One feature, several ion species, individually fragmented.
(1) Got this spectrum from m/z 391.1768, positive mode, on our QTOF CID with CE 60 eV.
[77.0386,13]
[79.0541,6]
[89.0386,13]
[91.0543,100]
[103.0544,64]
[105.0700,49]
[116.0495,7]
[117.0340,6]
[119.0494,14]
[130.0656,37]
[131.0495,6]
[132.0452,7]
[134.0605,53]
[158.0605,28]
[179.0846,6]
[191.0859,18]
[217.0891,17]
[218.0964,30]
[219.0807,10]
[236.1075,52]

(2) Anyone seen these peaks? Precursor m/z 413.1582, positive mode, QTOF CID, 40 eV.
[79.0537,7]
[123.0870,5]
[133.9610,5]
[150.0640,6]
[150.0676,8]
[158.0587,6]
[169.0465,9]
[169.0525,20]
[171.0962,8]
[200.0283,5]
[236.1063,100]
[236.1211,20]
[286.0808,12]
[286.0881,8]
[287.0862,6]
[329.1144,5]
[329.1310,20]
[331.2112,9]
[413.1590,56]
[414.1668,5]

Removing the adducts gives 390.1695 from 391.1768 as [M+H]+; 390.1690 from 413.1582 as [M+Na]+.
FORMULA: C22H22N4O3
FRAGMENTS: from the [M+H]+ precursor, 236.1075 C16H14NO+, 134.0605 C8H8NO+, 105.0700 C8H9+, 103.0544 C8H7+, 91.0543 C7H7+
SMILES: Cc1noc(C(C)NC(=O)C(Cc2ccccc2)N2Cc3ccccc3C2=O)n1
